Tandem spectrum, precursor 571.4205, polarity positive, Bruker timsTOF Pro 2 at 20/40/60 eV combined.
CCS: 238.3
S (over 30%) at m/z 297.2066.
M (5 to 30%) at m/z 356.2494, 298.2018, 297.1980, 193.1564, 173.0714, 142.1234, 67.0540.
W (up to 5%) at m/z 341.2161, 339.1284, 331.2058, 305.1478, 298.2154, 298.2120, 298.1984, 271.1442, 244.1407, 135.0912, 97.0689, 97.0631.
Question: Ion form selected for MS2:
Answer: [2M+Na]+
Question: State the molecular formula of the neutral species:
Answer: C16H26N4
Question: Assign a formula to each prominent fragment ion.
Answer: 193.1564 C11H19N3+; 135.0912 C8H11N2+; 97.0631 C4H7N3+; 67.0540 C5H7+
Question: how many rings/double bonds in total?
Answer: 6
Question: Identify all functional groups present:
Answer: tertiary amine; piperidine
Question: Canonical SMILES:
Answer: C1CCCCc2nnc(C3CCCN(CC4CC4)C3)n21
Question: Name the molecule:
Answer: 1-(cyclopropylmethyl)-3-{5H,6H,7H,8H,9H-[1,2,4]triazolo[4,3-a]azepin-3-yl}piperidine
